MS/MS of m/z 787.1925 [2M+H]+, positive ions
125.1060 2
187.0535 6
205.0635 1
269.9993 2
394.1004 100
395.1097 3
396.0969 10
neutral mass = 393.0929
formula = C16H19N5O3S2
smiles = COc1cccc(-c2nsc(NS(=O)(=O)c3cn(CC(C)C)cn3)n2)c1
name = N-[3-(3-methoxyphenyl)-1,2,4-thiadiazol-5-yl]-1-(2-methylpropyl)-1H-imidazole-4-sulfonamide
instrument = Bruker timsTOF Pro 2
collision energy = 40 eV
ccs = 275.2
